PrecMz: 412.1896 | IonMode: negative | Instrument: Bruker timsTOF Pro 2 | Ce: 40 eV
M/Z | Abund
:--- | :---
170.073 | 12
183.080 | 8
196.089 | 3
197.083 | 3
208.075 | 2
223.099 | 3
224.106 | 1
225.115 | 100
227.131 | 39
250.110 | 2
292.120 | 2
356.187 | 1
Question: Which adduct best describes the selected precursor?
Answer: [M-H]-
Question: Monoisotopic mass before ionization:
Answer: 413.1964
Question: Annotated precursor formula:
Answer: C23H22N7O-
Question: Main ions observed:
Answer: 227.131 C13H15N4-; 225.115 C13H13N4-; 170.073 C10H8N3-
Question: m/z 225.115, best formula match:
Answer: C13H13N4-
Question: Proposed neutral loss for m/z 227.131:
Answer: C10H7N3O
Question: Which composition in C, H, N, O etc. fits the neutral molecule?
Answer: C23H23N7O
Question: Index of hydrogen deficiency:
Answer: 16
Question: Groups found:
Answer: amide; benzene ring; piperidine
Question: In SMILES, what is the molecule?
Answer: O=C(c1cn(Cc2ccccc2)nn1)N1CCCC(c2n[nH]c(-c3ccccc3)n2)C1
